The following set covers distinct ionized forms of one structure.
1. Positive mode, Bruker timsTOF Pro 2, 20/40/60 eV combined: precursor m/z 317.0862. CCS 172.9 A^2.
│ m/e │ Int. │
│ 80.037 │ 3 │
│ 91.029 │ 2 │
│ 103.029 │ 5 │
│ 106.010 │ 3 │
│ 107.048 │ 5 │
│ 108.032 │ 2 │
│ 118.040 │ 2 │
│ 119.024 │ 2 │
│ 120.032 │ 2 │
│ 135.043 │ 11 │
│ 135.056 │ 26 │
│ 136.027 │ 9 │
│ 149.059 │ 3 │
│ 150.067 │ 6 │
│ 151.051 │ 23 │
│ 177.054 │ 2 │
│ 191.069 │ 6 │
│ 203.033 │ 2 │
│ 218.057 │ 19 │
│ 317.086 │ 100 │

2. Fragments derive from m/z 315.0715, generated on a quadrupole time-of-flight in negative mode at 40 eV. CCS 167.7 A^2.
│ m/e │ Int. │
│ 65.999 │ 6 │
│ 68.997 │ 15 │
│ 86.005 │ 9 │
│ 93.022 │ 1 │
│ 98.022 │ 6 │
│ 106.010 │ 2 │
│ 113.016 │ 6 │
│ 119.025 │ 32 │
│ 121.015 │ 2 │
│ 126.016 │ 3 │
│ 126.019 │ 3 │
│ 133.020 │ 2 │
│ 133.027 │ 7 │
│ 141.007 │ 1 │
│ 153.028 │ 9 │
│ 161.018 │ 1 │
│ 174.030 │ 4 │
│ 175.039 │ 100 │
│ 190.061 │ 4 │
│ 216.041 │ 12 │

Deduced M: 316.0789 from 317.0862 as [M+H]+; 316.0788 from 315.0715 as [M-H]-.
Question: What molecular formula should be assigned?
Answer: C12H11F3N4O3
Question: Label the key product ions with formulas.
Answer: from the [M+H]+ precursor, 218.057 C10H8N3O3+, 150.067 C7H8N3O+, 106.010 C3H2F2NO+
Question: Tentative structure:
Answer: COc1ccc(-c2noc(CC(=O)NCC(F)(F)F)n2)cn1
Question: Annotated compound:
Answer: 2-[3-(6-methoxypyridin-3-yl)-1,2,4-oxadiazol-5-yl]-N-(2,2,2-trifluoroethyl)acetamide
